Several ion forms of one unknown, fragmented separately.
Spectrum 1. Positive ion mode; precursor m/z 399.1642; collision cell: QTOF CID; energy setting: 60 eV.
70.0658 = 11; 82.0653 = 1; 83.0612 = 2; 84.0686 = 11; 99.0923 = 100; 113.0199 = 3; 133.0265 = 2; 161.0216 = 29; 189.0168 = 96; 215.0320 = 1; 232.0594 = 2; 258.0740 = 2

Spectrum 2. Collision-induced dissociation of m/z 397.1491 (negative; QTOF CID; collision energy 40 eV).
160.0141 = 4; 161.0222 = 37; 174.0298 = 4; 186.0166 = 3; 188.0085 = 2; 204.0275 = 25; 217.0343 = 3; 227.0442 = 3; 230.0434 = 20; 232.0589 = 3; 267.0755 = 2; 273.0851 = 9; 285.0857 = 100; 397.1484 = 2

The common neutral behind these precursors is 398.1569 from 399.1642 as [M+H]+; 398.1564 from 397.1491 as [M-H]-.
formula: C18H21F3N4O3
fragments: from the [M+H]+ precursor, 189.0168 C8H4F3O2+; 161.0216 C7H4F3O+; 99.0923 C5H11N2+; 84.0686 C4H8N2+; 70.0658 C4H8N+
smiles: CC(C)c1noc(CN2CCN(C(=O)c3ccc(C(F)(F)F)cc3O)CC2)n1
